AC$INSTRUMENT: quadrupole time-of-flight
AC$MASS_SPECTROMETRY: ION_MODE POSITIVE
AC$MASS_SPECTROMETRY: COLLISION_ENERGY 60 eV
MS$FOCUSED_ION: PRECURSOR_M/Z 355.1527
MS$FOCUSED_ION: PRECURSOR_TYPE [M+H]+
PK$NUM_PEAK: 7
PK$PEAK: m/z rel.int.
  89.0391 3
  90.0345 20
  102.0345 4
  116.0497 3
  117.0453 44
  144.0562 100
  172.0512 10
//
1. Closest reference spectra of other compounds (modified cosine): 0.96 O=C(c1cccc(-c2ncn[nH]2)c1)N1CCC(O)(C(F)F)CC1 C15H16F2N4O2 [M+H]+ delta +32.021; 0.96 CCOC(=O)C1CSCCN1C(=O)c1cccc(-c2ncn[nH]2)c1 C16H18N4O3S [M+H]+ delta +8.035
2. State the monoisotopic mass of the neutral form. 354.1440
3. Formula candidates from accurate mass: C16H22F4O4 (0.0 ppm), C17H18N6O3 (+3.9 ppm), C17H21ClF2N4 (+8.9 ppm), C16H23ClF4N2 (-8.9 ppm); 68 CHNOPSFCl formulas within 10 ppm
4. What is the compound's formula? C17H18N6O3
5. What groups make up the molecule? amide, benzene ring, morpholine
6. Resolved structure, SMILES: C1(C)OCCN(C(=O)c2cccc(-c3ncn[nH]3)c2)C1c1nc(C)no1
